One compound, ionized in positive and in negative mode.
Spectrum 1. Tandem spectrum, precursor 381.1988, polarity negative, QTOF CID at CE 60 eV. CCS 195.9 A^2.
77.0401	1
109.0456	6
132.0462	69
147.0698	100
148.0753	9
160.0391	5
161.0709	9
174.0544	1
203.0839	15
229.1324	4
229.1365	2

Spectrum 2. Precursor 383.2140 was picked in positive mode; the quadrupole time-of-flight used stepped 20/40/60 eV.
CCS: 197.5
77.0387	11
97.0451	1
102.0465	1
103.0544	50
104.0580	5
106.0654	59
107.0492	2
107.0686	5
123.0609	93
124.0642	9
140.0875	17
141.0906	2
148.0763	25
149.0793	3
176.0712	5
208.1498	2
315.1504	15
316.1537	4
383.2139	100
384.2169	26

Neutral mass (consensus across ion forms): 382.2061 from 381.1988 as [M-H]-, 382.2067 from 383.2140 as [M+H]+
Formula	C23H27FN2O2
Fragments	from the [M+H]+ precursor, 315.1504 C18H20FN2O2+; 140.0875 C8H11FN+; 123.0609 C8H8F+; 106.0654 C7H8N+; 103.0544 C8H7+
Smiles	Fc1ccc(CCN(C(=O)Cc2ccc(NC(C)=O)cc2)C2CCCC2)cc1
